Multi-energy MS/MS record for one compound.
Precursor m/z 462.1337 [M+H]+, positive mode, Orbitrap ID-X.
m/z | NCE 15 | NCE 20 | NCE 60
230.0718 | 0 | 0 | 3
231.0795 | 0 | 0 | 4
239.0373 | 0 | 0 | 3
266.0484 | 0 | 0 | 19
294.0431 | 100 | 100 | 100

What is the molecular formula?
C24H20ClN5O3
Which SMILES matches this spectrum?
c1(OC)nc(CNC(=O)c2cc(-c3cncc(Cl)c3)cnc2-c2ccccn2)ccc1OC
